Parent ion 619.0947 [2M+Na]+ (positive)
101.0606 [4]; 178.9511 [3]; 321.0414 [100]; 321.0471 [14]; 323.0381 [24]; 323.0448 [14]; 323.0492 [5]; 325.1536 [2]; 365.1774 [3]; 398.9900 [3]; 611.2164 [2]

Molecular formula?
C13H12ClFN2O3
What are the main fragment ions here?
321.0414 C13H12ClFN2NaO3+; 101.0606 C5H9O2+
Connectivity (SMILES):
COC1(c2nnc(-c3ccc(F)cc3Cl)o2)CCOC1
State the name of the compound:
2-(2-chloro-4-fluorophenyl)-5-(3-methoxyoxolan-3-yl)-1,3,4-oxadiazole
MS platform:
Bruker timsTOF Pro 2
Which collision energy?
20/40/60 eV combined
Collision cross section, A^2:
223.3
